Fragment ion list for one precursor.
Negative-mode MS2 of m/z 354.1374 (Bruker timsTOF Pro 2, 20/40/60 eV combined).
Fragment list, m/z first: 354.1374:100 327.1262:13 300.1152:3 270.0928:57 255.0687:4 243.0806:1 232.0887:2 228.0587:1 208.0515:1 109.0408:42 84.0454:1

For [M-H]- the neutral molecule weighs 354.1374 + 1.0073 = 355.1447.
Formula: C18H18FN5O2, +0.6 ppm, RDBE 12 (one of 56 candidates at 10 ppm).
Going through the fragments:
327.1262 C17H16FN4O2-, loss of hydrogen cyanide (CHN)
109.0408 C5H5N2O-, loss of C13H12FN3O
Result: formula C18H18FN5O2, SMILES Cc1cc(C)n(-c2ccc(C(=O)NCc3nnc(C4CC4)o3)cc2F)n1
